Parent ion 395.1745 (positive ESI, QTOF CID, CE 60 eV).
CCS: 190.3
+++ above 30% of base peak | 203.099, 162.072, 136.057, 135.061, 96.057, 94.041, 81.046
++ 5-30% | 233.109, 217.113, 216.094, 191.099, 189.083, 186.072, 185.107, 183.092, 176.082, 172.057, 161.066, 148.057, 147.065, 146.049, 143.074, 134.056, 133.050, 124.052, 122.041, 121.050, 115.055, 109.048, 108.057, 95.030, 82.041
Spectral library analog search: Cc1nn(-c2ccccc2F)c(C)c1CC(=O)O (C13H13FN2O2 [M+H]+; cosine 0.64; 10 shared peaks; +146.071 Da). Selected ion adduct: [M+H]+. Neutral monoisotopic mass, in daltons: 394.1666. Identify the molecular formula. C19H19FN8O. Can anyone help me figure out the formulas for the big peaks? 203.099 C12H12FN2+; 191.099 C11H12FN2+; 189.083 C11H10FN2+; 183.092 C12H11N2+; 95.030 C6H4F+. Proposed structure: Cc1nn(-c2ccccc2F)c(C)c1C1COCCN1c1nccn2nnnc12.
